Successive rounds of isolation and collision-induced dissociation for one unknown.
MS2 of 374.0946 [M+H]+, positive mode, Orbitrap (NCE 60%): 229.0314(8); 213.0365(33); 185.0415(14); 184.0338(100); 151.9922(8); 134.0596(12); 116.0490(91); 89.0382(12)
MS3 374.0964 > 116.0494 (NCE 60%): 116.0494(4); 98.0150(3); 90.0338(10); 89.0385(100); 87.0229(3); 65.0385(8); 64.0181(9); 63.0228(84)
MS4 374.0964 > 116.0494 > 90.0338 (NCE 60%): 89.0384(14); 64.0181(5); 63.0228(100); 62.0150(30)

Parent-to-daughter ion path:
C21H16N3O2S+ -(C13H10N2O2S)-> C8H6N+ -(C2H2)-> C6H4N+
1. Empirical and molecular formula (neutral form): C21H15N3O2S
2. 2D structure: N#Cc1ccccc1CN1N=C(c2ccccc2)c2ccccc2S1(=O)=O
